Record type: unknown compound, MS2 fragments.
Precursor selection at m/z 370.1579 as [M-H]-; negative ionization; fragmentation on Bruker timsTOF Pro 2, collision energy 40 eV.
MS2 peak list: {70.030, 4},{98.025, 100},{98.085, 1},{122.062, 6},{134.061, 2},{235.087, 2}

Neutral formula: C20H22FN3O3. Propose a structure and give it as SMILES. Cc1cc(C)c(CNC(=O)C2CC(=O)N(c3ccc(C)c(F)c3)C2)c(=O)[nH]1.
